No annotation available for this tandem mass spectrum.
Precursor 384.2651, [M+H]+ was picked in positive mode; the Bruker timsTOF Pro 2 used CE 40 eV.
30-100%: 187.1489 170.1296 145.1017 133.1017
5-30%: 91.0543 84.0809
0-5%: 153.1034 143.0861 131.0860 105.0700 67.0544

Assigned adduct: [M+H]+. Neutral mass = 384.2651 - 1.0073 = 383.2578 Da.
For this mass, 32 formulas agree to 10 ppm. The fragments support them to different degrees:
C23H33N3O2 +1.4 ppm, 100%
C20H34FN3O3 -1.6 ppm, 99%
C16H30FN9O +5.4 ppm, 100%
Fragment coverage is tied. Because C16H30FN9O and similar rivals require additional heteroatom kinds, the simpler C23H33N3O2 is chosen (+1.4 ppm; RDBE 9).
The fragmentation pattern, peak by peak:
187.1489 C14H19+, loss of C9H15N3O2
170.1296 C8H16N3O+, loss of C15H18O
145.1017 C11H13+, loss of C12H21N3O2
133.1017 C10H13+, loss of C13H21N3O2
105.0700 C8H9+, loss of C15H25N3O2
91.0543 C7H7+, loss of C16H27N3O2; benzyl/tropylium
84.0809 C5H10N+, loss of C18H24N2O2; tetrahydropyridinium (piperidine type)
Fragmentation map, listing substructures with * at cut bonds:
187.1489 *C1(c2ccc(C(C)C)cc2)CCCC1
170.1296 *N1CCCC(N2CCNC2=O)C1
145.1017 *c1ccc(C2(*)CCCC2)cc1
84.0809 *C1CCCN(*)C1
Structure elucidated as C1CC(N2CCNC2=O)CN(C(=O)C2(c3ccc(C(C)C)cc3)CCCC2)C1; its formula is C23H33N3O2.
